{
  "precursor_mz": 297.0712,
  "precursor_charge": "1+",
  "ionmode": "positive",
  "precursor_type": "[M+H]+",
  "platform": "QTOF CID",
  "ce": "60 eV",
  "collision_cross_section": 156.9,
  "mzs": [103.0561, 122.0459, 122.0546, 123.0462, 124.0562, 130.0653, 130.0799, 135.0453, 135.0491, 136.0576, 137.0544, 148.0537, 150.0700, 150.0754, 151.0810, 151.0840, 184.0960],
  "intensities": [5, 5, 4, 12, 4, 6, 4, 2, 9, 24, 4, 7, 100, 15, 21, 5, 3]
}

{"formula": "C13H13FN2O3S", "smiles": "n1occc1CS(=O)(=O)N1CCCc2ccc(F)cc21", "name": "7-fluoro-1-[(1,2-oxazol-3-yl)methanesulfonyl]-1,2,3,4-tetrahydroquinoline"}
